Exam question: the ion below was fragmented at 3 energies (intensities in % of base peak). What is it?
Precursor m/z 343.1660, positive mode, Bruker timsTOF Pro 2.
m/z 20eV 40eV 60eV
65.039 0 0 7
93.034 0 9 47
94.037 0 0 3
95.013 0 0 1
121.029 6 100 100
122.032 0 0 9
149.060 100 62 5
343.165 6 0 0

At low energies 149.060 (C9H9O2+) dominates the spectrum; 121.029 (C7H5O2+) does so at high energies.
{"adduct": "[M+H]+", "fragments": "149.060 C9H9O2+, 121.029 C7H5O2+, 93.034 C6H5O+", "formula": "C19H22N2O4", "smiles": "O(CC)c1ccc(C(=O)N2CCC(NC(=O)c3ccoc3)CC2)cc1", "name": "N-[1-(4-ethoxybenzoyl)piperidin-4-yl]furan-3-carboxamide"}
